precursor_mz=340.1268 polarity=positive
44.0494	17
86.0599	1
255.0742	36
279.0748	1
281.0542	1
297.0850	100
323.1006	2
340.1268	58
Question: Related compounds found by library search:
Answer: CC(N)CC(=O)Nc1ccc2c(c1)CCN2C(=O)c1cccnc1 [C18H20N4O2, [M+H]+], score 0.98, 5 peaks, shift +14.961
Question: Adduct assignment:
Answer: [M+H]+
Question: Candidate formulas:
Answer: C16H16F3N3O2 (+0.2 ppm), C8H20F3N5O4S (+2.1 ppm), C10H22Cl2F3N5 (-2.7 ppm); 33 CHNOPSFCl formulas within 5 ppm
Question: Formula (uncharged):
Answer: C16H16F3N3O2
Question: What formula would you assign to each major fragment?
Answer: 297.0850 C14H12F3N2O2+, 255.0742 C12H10F3N2O+, 44.0494 C2H6N+
Question: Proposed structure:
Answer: CC(N)CC(=O)Nc1ccc(Oc2ccc(C(F)(F)F)cc2)nc1
Question: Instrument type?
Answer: Orbitrap ID-X
Question: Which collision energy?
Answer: 15% (normalized)
